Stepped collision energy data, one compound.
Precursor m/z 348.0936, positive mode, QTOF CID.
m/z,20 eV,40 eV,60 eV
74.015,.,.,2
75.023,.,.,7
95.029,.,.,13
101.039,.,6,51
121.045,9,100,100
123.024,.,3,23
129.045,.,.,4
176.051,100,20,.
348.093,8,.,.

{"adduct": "[M+H]+", "fragments": "176.051 C10H7FNO+, 95.029 C6H4F+", "formula": "C15H14FN5O2S", "smiles": "Cc1nnc(SCc2ncc(-c3cccc(F)c3)o2)n1CC(N)=O", "name": "2-[3-({[5-(3-fluorophenyl)-1,3-oxazol-2-yl]methyl}sulfanyl)-5-methyl-4H-1,2,4-triazol-4-yl]acetamide"}
